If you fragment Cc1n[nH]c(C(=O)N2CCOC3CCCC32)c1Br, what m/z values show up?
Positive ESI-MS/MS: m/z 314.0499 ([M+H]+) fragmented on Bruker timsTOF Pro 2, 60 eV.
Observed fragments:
MAJOR	186.951 [C5H4BrN2O+]
MODERATE	80.026 117.930 130.949 131.944 185.967 [C5H5BrN3+]
MINOR	106.042
Ion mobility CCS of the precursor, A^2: 157.9
